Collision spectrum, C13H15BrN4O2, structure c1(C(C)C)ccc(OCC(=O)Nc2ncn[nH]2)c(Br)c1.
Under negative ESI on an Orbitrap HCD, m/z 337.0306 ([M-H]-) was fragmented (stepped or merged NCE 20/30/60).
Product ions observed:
**strong (over 30%)** 78.9182; 123.0305; 212.9909; 279.0242; 337.0305
**medium (5 to 30%)** 41.9980
**weak (up to 5%)** 83.0358; 93.0199; 109.0149; 124.0145
